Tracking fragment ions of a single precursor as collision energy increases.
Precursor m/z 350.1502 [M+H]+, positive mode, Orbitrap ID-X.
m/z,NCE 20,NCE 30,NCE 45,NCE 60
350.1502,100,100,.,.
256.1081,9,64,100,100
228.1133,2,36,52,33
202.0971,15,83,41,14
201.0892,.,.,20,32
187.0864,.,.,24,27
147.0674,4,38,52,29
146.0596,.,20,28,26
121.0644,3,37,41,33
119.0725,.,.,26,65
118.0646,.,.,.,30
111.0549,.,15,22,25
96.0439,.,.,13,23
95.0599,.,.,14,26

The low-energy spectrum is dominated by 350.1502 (C20H20N3O3+), the high-energy spectrum by 256.1081 (C14H14N3O2+).
Q: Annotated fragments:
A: 256.1081 C14H14N3O2+; 228.1133 C13H14N3O+; 202.0971 C11H12N3O+; 201.0892 C11H11N3O+; 187.0864 C11H11N2O+; 147.0674 C9H9NO+; 146.0596 C9H8NO+; 121.0644 C8H9O+
Q: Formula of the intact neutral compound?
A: C20H19N3O3
Q: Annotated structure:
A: Cc1ccc(Oc2ccc(NC(=O)C(C)Oc3ccccc3)cc2)nn1
